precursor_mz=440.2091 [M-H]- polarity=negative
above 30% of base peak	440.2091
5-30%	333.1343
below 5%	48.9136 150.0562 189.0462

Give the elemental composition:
C26H27N5O2
Groups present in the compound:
amide, methoxy, benzene ring, pyridine, piperidine
Give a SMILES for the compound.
COc1ccccc1C(=O)N1CCCC2(C1)Nc1cccnc1N=C2NCc1ccccc1
Instrument:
Orbitrap ID-X
Energy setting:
NCE 20
